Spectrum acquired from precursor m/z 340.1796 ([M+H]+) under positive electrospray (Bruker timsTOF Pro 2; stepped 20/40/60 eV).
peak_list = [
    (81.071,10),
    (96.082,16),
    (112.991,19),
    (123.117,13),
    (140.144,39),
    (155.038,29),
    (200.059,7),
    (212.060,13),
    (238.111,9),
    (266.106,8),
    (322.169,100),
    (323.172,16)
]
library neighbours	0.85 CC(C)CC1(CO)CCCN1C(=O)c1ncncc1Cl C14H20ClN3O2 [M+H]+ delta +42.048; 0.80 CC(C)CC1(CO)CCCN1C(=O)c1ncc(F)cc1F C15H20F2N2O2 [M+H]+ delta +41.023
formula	C17H26ClN3O2
precursor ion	C17H27ClN3O2+
neutral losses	H2O (water) to 322.169
groups	amide, alcohol, pyrrolidine, pyrimidine, aryl chloride
smiles	CC(C)CC1(CO)CCCN1C(=O)c1nc(C(C)C)ncc1Cl
